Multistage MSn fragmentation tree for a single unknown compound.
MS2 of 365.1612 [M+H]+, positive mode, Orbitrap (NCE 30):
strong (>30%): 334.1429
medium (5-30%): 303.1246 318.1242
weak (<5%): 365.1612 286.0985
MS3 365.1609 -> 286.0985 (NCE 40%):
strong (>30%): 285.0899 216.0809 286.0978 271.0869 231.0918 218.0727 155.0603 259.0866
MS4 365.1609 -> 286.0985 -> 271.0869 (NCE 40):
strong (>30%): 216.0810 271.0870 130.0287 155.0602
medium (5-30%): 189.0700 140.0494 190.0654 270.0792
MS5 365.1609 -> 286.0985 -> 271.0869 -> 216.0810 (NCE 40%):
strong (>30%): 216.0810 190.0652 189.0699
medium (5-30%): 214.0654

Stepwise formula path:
C20H21N4O3+ -(C2H9NO2)-> C18H12N3O+ -(HN)-> C18H11N2O+ -(C2HNO)-> C16H10N+
formula	C20H20N4O3
smiles	CON=C(N)c1ccc(-c2ccc(-c3ccc(C(N)=NOC)cc3)o2)cc1
